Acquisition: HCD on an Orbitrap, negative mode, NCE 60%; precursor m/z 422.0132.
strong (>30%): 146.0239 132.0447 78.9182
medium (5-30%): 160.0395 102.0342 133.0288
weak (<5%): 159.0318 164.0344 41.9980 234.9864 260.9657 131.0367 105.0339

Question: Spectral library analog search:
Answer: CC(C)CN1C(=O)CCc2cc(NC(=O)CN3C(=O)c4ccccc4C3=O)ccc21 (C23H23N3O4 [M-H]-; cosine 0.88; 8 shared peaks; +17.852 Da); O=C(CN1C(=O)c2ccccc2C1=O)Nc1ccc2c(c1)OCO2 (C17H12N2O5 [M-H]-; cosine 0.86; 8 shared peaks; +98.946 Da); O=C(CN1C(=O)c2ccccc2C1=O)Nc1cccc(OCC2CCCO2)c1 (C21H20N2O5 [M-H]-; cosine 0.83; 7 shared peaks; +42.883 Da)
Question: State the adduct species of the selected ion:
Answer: [M-H]-
Question: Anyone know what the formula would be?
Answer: C20H14BrN3O3
Question: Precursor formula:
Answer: C20H13BrN3O3-
Question: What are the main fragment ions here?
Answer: 160.0395 C9H6NO2-, 146.0239 C8H4NO2-, 132.0447 C8H6NO-, 102.0342 C7H4N-, 78.9182 Br-
Question: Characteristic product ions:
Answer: 78.9182 = bromide; 41.9980 = cyanate
Question: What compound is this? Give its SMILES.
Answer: c12ccccc1C(=O)N(CC(=O)Nc1cc(C)nc3ccc(Br)cc13)C2=O
